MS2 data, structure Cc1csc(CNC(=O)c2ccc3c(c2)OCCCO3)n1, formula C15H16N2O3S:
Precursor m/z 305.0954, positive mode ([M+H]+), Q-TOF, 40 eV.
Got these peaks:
177.055:100[C10H9O3+] 149.060:5[C9H9O2+] 149.024:18[C8H5O3+] 137.024:7[C7H5O3+] 121.029:7[C7H5O2+] 107.013:4[C6H3O2+] 93.070:5[C7H9+]
CCS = 173.1
